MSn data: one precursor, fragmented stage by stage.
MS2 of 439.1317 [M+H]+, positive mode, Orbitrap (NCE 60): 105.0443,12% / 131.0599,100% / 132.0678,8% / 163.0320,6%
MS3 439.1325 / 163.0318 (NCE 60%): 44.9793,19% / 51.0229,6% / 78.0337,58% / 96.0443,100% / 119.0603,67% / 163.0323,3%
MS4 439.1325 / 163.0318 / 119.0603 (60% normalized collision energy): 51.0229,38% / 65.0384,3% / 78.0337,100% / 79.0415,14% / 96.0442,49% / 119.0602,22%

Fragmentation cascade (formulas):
C24H19N6OS+, minus C16H12N4O gives C8H7N2S+, minus CS gives C7H7N2+
Formula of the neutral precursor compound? C24H18N6OS
Predicted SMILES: COc1ccc(-c2nc3ccccc3c3nnc(SCc4cn5ccccc5n4)n23)cc1
Proper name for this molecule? 3-[({IMIDAZO[1,2-A]PYRIDIN-2-YL}METHYL)SULFANYL]-5-(4-METHOXYPHENYL)-[1,2,4]TRIAZOLO[4,3-C]QUINAZOLINE
